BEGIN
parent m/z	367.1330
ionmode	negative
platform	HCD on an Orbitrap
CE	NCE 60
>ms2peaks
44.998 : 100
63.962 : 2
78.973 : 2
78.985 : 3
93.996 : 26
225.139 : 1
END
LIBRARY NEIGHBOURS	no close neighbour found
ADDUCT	[M+HCOO]-
NEUTRAL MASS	322.1351
CANDIDATE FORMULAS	C16H22N2O3S (-1.0 ppm), C13H20F2N2O5 (+2.4 ppm), C16H25ClF2S (+4.5 ppm); 22 CHNOPSFCl formulas within 5 ppm
FORMULA	C16H22N2O3S
FRAGMENTS	93.996 CH4NO2S-, 78.985 CH3O2S-
SMILES	c1ccccc1C1(NC(=O)C2CCN(S(C)(=O)=O)CC2)CC1
